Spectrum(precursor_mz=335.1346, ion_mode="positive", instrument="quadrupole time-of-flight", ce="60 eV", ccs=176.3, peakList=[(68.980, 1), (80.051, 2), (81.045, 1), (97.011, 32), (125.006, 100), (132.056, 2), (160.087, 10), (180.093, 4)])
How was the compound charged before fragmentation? [M+H]+. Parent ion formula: C16H20FN4OS+. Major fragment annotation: 180.093 C9H11FN3+; 160.087 C9H10N3+; 125.006 C6H5OS+. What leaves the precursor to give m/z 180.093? C7H9NOS. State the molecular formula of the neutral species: C16H19FN4OS. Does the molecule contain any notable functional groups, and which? amide, aniline nitrogen, pyrrolidine, thiophene. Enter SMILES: Cc1cscc1C(=O)N(C)CC1CC(F)CN1c1cccnn1.
